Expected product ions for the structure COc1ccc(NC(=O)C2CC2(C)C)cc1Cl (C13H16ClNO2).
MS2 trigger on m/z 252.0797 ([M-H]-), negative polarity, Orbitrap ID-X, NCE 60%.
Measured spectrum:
{"mass": [132.0084, 140.9980, 167.9849],
 "intensity": [141, 899, 999],
 "label": ["C7H2NO2-", "", "C7H3ClNO2-"]}
